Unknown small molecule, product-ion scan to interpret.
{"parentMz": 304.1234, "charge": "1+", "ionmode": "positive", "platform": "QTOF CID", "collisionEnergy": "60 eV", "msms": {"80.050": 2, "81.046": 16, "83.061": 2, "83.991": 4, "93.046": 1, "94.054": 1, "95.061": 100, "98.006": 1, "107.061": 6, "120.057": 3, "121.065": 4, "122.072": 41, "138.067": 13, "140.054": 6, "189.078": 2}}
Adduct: [M+H]+. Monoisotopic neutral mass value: 303.1154. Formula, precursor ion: C14H18N5OS+. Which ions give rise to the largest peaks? 140.054 C7H10NS+, 95.061 C5H7N2+, 83.991 C3H2NS+, 81.046 C4H5N2+. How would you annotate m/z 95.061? C5H7N2+. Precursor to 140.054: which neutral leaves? C7H8N4O. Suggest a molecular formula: C14H17N5OS. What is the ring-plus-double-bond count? 9. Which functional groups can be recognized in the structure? imidazole, thiazole. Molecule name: 3-[(1-methyl-1H-imidazol-5-yl)methyl]-5-[2-(2-methylpropyl)-1,3-thiazol-5-yl]-1,2,4-oxadiazole. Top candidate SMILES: CC(C)Cc1ncc(-c2nc(Cc3cncn3C)no2)s1.
